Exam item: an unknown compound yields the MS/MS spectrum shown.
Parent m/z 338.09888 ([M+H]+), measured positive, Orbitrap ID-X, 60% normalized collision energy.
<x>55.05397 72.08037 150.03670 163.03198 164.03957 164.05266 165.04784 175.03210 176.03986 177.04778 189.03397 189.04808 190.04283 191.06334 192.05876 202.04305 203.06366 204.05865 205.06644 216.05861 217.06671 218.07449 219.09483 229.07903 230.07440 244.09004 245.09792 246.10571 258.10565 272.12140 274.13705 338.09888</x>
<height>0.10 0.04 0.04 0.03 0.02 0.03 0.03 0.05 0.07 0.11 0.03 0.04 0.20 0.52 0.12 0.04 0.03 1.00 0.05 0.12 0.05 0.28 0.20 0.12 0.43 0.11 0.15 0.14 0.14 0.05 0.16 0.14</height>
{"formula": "C15H19N3O2S2", "smiles": "CC1(C)CN(c2ncnc3sc4c(c23)CCC4)CCS1(=O)=O"}
